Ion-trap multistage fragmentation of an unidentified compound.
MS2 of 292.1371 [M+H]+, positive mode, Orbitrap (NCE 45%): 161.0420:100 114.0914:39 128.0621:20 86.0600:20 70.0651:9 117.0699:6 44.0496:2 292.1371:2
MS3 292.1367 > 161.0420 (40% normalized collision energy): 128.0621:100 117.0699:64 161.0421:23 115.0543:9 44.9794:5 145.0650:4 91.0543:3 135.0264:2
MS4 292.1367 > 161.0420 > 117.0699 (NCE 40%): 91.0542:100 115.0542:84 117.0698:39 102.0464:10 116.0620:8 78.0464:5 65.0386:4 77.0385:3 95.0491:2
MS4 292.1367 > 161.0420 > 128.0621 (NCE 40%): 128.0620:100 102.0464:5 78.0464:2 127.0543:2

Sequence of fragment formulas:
C16H22NO2S+ -(C6H13NO2)-> C10H9S+ -(CS)-> C9H9+
C16H22NO2S+ -(C6H13NO2)-> C10H9S+ -(HS)-> C10H8+
{"formula": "C16H21NO2S", "class": "Benzothiophenes / 1-benzothiophenes", "smiles": "OC1CN(CCCOCCc2ccc3sccc3c2)C1", "name": "Edonerpic"}
